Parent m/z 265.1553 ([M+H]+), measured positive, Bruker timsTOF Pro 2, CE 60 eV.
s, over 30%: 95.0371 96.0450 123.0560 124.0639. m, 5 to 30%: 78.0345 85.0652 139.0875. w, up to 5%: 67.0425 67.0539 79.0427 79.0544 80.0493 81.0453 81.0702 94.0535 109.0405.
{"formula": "C14H20N2O3", "groups": "amide, methoxy, pyridine", "smiles": "COc1cccnc1N(C)C(=O)CC1CCCCO1", "name": "N-(3-methoxypyridin-2-yl)-N-methyl-2-(oxan-2-yl)acetamide"}
